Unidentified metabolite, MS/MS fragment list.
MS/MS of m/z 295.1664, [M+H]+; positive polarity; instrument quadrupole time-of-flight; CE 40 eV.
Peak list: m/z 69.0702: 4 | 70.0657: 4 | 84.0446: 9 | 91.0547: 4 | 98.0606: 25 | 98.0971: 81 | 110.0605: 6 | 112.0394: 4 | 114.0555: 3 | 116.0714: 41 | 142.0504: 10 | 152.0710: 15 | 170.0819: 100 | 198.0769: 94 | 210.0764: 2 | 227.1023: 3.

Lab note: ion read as [M+H]+, so M = 295.1664 - 1.0073 = 294.1591 Da.
10 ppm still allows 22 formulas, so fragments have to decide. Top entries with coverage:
C8H22N8O2S +1.6 ppm, 92%
C15H22N2O4 +4.0 ppm, 100%
C10H23ClN6O2 +6.9 ppm, 93%
C9H23N6O3P +7.5 ppm, 95%
C8H19FN8O3 +9.2 ppm, 95%
Best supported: C15H22N2O4, mass error +4.0 ppm, RDBE 6.
Fragment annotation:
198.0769 C9H12NO4+, loss of C6H11N
170.0819 C8H12NO3+, loss of C7H11NO
152.0710 C8H10NO2+, loss of C7H13NO2
142.0504 C6H8NO3+, loss of C9H15NO
116.0714 C5H10NO2+, loss of C10H13NO2
110.0605 C6H8NO+, loss of C9H15NO3
98.0971 C6H12N+, loss of C9H11NO4
98.0606 C5H8NO+, loss of C10H15NO3
84.0446 C4H6NO+, loss of C11H17NO3
Assigned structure O=C(O)C1CCN(C(=O)C2CC(=O)N(C3CCCC3)C2)C1; molecular formula C15H22N2O4.
